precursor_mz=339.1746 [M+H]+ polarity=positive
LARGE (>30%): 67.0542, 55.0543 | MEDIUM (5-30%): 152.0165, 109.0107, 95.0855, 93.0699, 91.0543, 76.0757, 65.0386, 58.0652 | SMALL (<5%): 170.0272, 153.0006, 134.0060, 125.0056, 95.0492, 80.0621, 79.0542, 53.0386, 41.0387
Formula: C17H26N2O3S
Precursor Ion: C17H27N2O3S+
Fragments: 95.0855 C7H11+, 67.0542 C5H7+, 55.0543 C4H7+
Smiles: c1cccc(CNC2CCC23CCC3)c1S(=O)(=O)N(C)CCO
Instrument: Orbitrap ID-X
Collision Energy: 60% (normalized)
